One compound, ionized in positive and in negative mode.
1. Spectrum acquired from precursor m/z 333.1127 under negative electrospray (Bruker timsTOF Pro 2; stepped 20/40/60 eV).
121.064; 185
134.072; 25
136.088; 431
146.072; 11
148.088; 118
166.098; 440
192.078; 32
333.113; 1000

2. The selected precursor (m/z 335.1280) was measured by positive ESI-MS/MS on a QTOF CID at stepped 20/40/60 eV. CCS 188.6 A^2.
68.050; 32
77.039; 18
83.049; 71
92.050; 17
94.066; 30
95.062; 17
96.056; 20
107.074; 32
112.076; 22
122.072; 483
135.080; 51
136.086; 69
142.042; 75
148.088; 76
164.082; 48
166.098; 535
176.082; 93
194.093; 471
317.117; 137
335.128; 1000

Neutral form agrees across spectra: 334.1200 from 333.1127 as [M-H]-, 334.1207 from 335.1280 as [M+H]+.
Formula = C16H19ClN4O2
Fragments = from the [M+H]+ precursor, 317.117 C16H18ClN4O+, 194.093 C9H12N3O2+, 176.082 C9H10N3O+, 166.098 C8H12N3O+, 122.072 C6H8N3+
Smiles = Cc1ccc(NC(=O)Cc2nnc(C3CCOCC3)[nH]2)cc1Cl
